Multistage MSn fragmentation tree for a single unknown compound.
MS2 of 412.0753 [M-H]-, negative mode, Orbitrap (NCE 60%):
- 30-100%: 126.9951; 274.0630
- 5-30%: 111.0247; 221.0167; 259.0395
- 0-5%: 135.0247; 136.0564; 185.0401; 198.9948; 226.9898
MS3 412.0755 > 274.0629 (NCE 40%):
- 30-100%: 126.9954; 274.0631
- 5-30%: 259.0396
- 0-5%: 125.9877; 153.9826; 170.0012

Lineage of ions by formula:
C22H16ClFNO4- -(C7H3FO2)-> C15H13ClNO2-
{"formula": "C22H17ClFNO4", "class": "Benzene and substituted derivatives / Benzoic acids and derivatives", "smiles": "c1c(Cl)ccc(Oc2ccc(F)cc2)c1C(=O)NC(C)c1ccc(C(=O)O)cc1"}
